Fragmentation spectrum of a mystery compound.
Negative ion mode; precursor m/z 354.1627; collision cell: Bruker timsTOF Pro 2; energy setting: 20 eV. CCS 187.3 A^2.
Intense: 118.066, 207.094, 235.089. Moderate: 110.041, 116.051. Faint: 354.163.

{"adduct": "[M-H]-", "formula": "C20H22FN3O2", "groups": "amide, tertiary amine, benzene ring, aryl fluoride", "smiles": "CC(C(=O)N1CCc2ccccc21)N(C)CC(=O)Nc1cccc(F)c1"}
